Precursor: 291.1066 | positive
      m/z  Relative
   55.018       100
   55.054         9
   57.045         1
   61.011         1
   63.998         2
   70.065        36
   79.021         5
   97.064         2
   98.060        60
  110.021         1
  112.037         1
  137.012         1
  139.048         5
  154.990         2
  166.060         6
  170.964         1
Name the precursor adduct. [M+H]+. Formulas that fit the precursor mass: C11H13F3N4O2 (+0.9 ppm), C10H20F2O5S (-2.2 ppm), C6H14ClF3N8 (+3.9 ppm); 19 CHNOPSFCl formulas within 5 ppm. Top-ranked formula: C11H13F3N4O2. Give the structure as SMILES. O=C1CCCC(C(=O)Nc2cnn(CC(F)(F)F)c2)N1. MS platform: Orbitrap ID-X. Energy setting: 60% (normalized).
